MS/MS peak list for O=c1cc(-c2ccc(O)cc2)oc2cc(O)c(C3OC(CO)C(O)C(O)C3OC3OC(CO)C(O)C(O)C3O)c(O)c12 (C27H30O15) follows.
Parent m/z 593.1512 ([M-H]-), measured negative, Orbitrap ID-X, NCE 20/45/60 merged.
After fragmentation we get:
**large (30-100%)** 59.013 [C2H3O2-]; 293.045 [C17H9O5-]
**medium (5-30%)** 71.013 [C3H3O2-]; 89.024 [C3H5O3-]; 101.024 [C4H5O3-]; 113.024 [C5H5O3-]; 269.045 [C15H9O5-]; 282.053 [C16H10O5-]; 311.055 [C17H11O6-]; 323.055 [C18H11O6-]; 341.066 [C18H13O7-]; 413.087 [C21H17O9-]; 593.151 [C27H29O15-]
**small (0-5%)** 85.029 [C4H5O2-]; 119.034 [C4H7O4-]; 175.003 [C9H3O4-]; 281.045 [C16H9O5-]; 283.060 [C16H11O5-]; 335.055 [C19H11O6-]; 353.066 [C19H13O7-]
